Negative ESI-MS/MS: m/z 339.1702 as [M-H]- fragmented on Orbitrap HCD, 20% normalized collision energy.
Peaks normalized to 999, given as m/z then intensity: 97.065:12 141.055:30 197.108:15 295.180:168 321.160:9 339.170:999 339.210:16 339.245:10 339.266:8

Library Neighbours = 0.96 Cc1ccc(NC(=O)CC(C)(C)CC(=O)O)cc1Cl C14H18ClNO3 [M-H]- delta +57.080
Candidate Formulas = C15H24F4N2O2 (+0.3 ppm), C16H28F3O2P (-1.2 ppm), C20H24N2O3 (-3.6 ppm), C11H26FN6O3P (-3.9 ppm); 22 CHNOPSFCl formulas within 5 ppm
Formula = C20H24N2O3
Smiles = CC(C)(CC(=O)O)CC(=O)Nc1cccc(CCc2ccncc2)c1
Name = 3,3-dimethyl-5-oxo-5-{3-[2-(4-pyridinyl)ethyl]anilino}pentanoic acid
